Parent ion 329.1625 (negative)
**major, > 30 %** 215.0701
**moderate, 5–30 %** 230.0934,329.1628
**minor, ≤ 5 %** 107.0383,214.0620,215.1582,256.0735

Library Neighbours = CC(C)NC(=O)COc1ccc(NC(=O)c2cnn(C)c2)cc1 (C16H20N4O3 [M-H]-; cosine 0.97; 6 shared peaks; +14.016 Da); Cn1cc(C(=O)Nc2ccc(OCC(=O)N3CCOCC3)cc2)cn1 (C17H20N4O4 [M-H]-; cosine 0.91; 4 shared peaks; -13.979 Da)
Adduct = [M-H]-
Neutral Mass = 330.1692
Formula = C17H22N4O3
Fragments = 256.0735 C13H10N3O3-; 230.0934 C12H12N3O2-; 214.0620 C11H8N3O2-
Rdbe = 9
Name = 1-methyl-N-(4-{[(2-methylpropyl)carbamoyl]methoxy}phenyl)-1H-pyrazole-4-carboxamide
Smiles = CC(C)CNC(=O)COc1ccc(NC(=O)c2cnn(C)c2)cc1
Instrument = Bruker timsTOF Pro 2
Collision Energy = 20 eV
Ccs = 190.9
